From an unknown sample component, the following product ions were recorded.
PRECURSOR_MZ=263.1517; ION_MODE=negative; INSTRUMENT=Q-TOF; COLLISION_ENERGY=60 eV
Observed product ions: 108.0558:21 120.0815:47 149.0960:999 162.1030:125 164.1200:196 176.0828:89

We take [M-H]-, so the intact neutral weighs 263.1517 + 1.0073 = 264.1590 Da.
7 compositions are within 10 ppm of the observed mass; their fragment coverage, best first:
C13H20N4O2 +1.3 ppm, 100%
C11H25N2O3P -4.9 ppm, 21%
C8H21ClN8 +4.6 ppm, 19%
The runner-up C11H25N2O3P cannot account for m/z 162.1030, which C13H20N4O2 explains as C9H12N3-.
Top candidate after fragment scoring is C13H20N4O2 at +1.3 ppm with RDBE 6.
Product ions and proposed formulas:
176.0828 C9H10N3O-, loss of C4H9NO
164.1200 C9H14N3-, loss of C4H5NO2
162.1030 C9H12N3-, loss of C4H7NO2
120.0815 C8H10N-, loss of C5H9N3O2
The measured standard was N-(3-cyclopentyl-1-methyl-1H-pyrazol-5-yl)-2-acetamidoacetamide (C13H20N4O2), SMILES CC(=O)NCC(=O)Nc1cc(C2CCCC2)nn1C.
